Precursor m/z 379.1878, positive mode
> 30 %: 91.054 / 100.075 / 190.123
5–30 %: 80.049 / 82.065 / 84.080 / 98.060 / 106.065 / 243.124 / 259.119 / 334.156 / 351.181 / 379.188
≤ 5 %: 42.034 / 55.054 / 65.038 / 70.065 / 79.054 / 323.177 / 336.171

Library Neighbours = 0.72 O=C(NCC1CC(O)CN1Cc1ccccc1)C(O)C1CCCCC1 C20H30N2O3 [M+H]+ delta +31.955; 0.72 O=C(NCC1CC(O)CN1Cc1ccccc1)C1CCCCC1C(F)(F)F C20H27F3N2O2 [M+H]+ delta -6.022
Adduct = [M+H]+
Candidate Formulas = C20H22N6O2 (+0.3 ppm), C17H31FN2O2S2 (-1.5 ppm), C18H27N4O3P (-4.1 ppm); 40 CHNOPSFCl formulas within 5 ppm
Formula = C20H22N6O2
Fragments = 190.123 C12H16NO+, 106.065 C7H8N+, 100.075 C5H10NO+, 98.060 C5H8NO+, 91.054 C7H7+, 84.080 C5H10N+, 82.065 C5H8N+, 80.049 C5H6N+
Diagnostic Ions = 91.054 = benzyl/tropylium, 70.065 = pyrrolinium (proline/pyrrolidine immonium)
Rdbe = 13
Groups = amide, tertiary amine, benzene ring, pyrrolidine
Smiles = O=C(CN1CCC(OCc2ccccc2)C1)Nc1cccc(-c2nn[nH]n2)c1
Instrument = Orbitrap ID-X
Collision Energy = stepped or merged NCE 20/30/60
